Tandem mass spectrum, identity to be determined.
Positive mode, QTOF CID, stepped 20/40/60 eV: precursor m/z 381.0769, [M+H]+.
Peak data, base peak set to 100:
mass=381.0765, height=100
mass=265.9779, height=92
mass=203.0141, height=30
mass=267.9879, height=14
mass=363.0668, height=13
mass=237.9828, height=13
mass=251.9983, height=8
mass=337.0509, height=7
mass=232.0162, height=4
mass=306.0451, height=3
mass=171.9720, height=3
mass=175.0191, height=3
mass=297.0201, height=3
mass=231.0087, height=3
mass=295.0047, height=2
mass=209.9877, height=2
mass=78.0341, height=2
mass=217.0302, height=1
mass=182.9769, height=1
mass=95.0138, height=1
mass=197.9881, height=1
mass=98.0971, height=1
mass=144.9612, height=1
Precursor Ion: C18H19Cl2N2O3+
Neutral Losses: H2O (water) to 363.0668
Formula: C18H18Cl2N2O3
Smiles: c1(Cl)c(Cl)cccc1Oc1ccc(C(=O)N(C)CC2CC(O)C2)cn1
Name: 6-(2,3-dichlorophenoxy)-N-[(3-hydroxycyclobutyl)methyl]-N-methylpyridine-3-carboxamide
